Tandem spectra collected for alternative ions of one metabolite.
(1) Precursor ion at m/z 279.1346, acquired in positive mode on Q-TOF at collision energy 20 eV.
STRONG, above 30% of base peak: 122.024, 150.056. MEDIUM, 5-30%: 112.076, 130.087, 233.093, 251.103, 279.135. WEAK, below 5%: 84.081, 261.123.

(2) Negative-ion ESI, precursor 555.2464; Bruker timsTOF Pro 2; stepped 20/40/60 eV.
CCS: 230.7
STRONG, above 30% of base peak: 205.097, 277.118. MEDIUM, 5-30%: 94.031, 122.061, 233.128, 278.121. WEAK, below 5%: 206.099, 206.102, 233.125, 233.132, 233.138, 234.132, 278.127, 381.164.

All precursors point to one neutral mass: 278.1273 from 279.1346 as [M+H]+, 278.1268 from 555.2464 as [2M-H]-.
What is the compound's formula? C14H18N2O4
Major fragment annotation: from the [2M-H]- precursor, 277.118 C14H17N2O4-, 233.128 C13H17N2O2-, 205.097 C11H13N2O2-, 122.061 C7H8NO-, 94.031 C5H4NO-
Predicted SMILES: CCOc1ncccc1C(=O)N1CCCC(C(=O)O)C1
